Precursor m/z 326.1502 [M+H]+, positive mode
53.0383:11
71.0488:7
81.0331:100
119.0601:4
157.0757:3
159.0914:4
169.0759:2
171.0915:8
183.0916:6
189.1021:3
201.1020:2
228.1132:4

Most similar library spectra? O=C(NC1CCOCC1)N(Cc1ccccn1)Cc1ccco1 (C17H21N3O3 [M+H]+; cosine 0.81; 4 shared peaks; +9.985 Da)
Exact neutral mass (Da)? 325.1426
Candidate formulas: C18H19N3O3 (+0.9 ppm), C10H23N5O5S (+2.9 ppm), C12H20N7O2P (+4.0 ppm), C15H26ClF2NS (-4.1 ppm); 20 CHNOPSFCl formulas within 5 ppm
Determine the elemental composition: C18H19N3O3
What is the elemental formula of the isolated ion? C18H20N3O3+
Rings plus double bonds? 11
Structure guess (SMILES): O=C(Cn1c(C2CCCO2)nc2ccccc21)NCc1ccco1
Instrument: Orbitrap ID-X
Which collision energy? NCE 60
